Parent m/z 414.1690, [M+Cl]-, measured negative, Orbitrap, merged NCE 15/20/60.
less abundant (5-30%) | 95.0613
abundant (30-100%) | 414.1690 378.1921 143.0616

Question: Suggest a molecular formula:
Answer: C21H25N5O2
Question: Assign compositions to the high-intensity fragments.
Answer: 378.1921 C21H24N5O2-; 143.0616 C9H7N2-; 95.0613 C5H7N2-
Question: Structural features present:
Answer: amide; alcohol; benzene ring; imidazole; pyrazole
Question: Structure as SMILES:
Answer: Cc1cc(CC(=O)NC2CC(Cn3ccnc3-c3ccccc3)CC2O)n[nH]1
